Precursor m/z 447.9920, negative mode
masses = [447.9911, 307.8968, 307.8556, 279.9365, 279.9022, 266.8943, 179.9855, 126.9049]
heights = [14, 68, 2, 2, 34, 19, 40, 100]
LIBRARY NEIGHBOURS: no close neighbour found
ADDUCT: [M-H]-
NEUTRAL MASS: 449.0003
FORMULA: C15H17ClIN3O3
FRAGMENTS: 307.8968 C8H4ClINO2-, 179.9855 C8H3ClNO2-, 126.9049 I-
DIAGNOSTIC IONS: 126.9049 = iodide
SMILES: C=CC(=O)N1CCN(C(=O)CNc2cc(I)c(Cl)cc2O)CC1
NAME: K-Ras(G12C) inhibitor 12
INSTRUMENT: Orbitrap ID-X
COLLISION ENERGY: NCE 30%
